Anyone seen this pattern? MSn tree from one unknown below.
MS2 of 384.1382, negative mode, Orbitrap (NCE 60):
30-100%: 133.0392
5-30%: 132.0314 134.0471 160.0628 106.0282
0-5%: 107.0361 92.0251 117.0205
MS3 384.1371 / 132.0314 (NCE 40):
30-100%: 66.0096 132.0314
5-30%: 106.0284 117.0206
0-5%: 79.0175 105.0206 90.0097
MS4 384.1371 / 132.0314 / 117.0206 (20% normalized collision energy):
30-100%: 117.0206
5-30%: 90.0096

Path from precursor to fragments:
C21H15FN7-, minus C16H13FN2 gives C5H2N5-, minus HN gives C5HN4-
{"adduct": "[M-H]-", "formula": "C21H16FN7", "smiles": "c1nc(NC(C)c2cc3ccc(F)cc3nc2-c2ccccn2)c2[nH]cnc2n1"}
